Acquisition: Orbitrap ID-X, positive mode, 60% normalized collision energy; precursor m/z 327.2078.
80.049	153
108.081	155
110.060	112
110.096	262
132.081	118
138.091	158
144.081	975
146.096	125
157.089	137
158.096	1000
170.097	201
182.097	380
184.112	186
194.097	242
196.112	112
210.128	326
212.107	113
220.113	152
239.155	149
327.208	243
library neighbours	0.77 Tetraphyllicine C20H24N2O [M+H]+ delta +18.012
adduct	[M+H]+
formula	C20H26N2O2
fragments	210.128 C15H16N+, 194.097 C14H12N+, 182.097 C13H12N+, 158.096 C11H12N+, 144.081 C10H10N+
class	Alkaloids and derivatives > Ajmaline-sarpagine alkaloids
np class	Alkaloids; Tryptophan alkaloids
smiles	CCC1C2CC3C4N(C)c5ccccc5C45CC(C2C5O)N3C1O
name	(+)-Ajmaline
